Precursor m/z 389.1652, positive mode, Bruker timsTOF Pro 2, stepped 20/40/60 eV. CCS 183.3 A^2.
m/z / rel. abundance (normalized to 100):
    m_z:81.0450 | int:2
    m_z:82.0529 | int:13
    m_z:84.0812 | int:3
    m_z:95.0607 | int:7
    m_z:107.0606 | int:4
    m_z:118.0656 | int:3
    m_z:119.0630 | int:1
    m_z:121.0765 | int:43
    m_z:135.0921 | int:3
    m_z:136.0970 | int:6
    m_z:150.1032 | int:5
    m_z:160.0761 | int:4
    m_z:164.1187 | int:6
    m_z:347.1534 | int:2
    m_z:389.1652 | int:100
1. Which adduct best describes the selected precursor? [M+H]+
2. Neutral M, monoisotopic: 388.1569
3. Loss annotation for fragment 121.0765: C12H16N2O3S
4. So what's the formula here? C19H24N4O3S
5. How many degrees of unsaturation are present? 10
6. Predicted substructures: amide; sulfonamide; benzene ring; imidazole
7. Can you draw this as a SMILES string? CC(=O)N1CCc2ccc(S(=O)(=O)N(C)CC3CCc4nccn4C3)cc21
